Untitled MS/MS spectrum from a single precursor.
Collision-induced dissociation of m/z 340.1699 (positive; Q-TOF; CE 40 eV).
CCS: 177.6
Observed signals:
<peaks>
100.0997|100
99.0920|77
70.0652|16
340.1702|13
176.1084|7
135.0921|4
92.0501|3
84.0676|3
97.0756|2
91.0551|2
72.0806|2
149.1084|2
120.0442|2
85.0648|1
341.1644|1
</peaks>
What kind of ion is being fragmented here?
[M+H]+
neutral_monoisotopic_mass:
339.1617
Formula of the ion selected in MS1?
C16H26N3O3S+
Major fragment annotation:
176.1084 C11H14NO+, 100.0997 C5H12N2+, 99.0920 C5H11N2+, 92.0501 C6H6N+, 70.0652 C4H8N+
Suggest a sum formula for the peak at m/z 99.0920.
C5H11N2+
Determine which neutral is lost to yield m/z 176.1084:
C5H12N2O2S
Assigned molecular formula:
C16H25N3O3S
rdbe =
6
List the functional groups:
amide; tertiary amine; sulfonamide; benzene ring; piperazine
Suggested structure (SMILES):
CC(C)CC(=O)Nc1cccc(S(=O)(=O)N2CCN(C)CC2)c1
